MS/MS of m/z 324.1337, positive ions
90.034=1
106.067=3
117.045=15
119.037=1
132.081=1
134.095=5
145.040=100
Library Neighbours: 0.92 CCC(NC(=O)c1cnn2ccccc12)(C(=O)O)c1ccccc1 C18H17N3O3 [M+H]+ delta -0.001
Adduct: [M+H]+
Neutral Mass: 323.1270
Formula: C18H17N3O3
Fragments: 145.040 C8H5N2O+, 134.095 C9H12N+, 117.045 C7H5N2+, 106.067 C7H8N+
Name: 3-[4-(1H-indazole-5-amido)phenyl]-2-methylpropanoic acid
Smiles: CC(Cc1ccc(NC(=O)c2ccc3[nH]ncc3c2)cc1)C(=O)O
Instrument: Bruker timsTOF Pro 2
Collision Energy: 40 eV
Ccs: 176.8
